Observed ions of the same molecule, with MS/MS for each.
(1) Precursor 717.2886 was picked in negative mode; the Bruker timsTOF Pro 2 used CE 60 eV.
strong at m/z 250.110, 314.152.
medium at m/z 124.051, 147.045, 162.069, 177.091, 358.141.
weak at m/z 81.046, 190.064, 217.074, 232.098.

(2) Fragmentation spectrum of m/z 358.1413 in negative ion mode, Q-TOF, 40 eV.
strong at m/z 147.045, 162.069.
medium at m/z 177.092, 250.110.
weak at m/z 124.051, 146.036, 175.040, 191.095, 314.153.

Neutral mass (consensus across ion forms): 359.1479 from 717.2886 as [2M-H]-; 359.1486 from 358.1413 as [M-H]-
formula	C18H21N3O5
fragments	from the [2M-H]- precursor, 358.141 C18H20N3O5-, 314.152 C17H20N3O3-, 177.091 C11H13O2-, 162.069 C8H8N3O-, 124.051 C5H6N3O-
smiles	COc1cc2c(cc1OC)C(CC(=O)O)N(C(=O)Cn1cccn1)CC2
name	2-{6,7-dimethoxy-2-[2-(1H-pyrazol-1-yl)acetyl]-1,2,3,4-tetrahydroisoquinolin-1-yl}acetic acid
